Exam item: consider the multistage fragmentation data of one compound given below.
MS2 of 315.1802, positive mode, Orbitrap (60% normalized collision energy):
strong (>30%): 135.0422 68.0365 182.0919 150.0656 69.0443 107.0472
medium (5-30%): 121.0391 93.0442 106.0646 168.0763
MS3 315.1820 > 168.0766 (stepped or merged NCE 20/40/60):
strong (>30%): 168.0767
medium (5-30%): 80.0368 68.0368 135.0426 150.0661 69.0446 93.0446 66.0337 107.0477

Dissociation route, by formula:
C17H23N4O2+ -(C10H13N)-> C7H10N3O2+
Adduct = [M+H]+
Formula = C17H22N4O2
Smiles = COCc1nc(OC)cc(N2CC(C)(C)C2c2cccnc2)n1
